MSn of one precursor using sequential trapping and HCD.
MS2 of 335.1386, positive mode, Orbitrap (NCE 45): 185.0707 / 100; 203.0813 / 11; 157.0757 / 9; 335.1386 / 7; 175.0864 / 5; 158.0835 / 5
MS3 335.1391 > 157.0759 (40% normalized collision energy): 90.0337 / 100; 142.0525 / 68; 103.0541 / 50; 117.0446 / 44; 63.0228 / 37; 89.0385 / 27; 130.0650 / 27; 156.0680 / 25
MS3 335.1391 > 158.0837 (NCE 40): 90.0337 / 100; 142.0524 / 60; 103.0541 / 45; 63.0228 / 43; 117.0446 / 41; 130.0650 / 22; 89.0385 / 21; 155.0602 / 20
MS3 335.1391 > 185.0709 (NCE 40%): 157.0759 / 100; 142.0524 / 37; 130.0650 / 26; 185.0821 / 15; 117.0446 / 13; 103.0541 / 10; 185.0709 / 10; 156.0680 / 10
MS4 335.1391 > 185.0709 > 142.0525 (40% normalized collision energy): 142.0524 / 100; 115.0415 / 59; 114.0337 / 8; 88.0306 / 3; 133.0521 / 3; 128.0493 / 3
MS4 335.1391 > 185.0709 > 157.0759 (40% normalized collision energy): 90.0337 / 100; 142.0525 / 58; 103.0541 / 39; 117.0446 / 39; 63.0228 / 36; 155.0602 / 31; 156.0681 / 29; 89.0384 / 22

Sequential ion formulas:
C20H19N2O3+ -(C10H10O3)-> C10H9N2+
C20H19N2O3+ -(C10H9O3)-> C10H10N2+
C20H19N2O3+ -(C9H10O2)-> C11H9N2O+ -(C2H3O)-> C9H6N2+
C20H19N2O3+ -(C9H10O2)-> C11H9N2O+ -(CO)-> C10H9N2+
What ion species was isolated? [M+H]+
State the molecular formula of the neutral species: C20H18N2O3
Inferred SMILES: Cc1ccc(C(=O)COC(=O)c2ccc3nc(C)c(C)nc3c2)cc1
What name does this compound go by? 2-(4-methylphenyl)-2-oxoethyl 2,3-dimethyl-6-quinoxalinecarboxylate
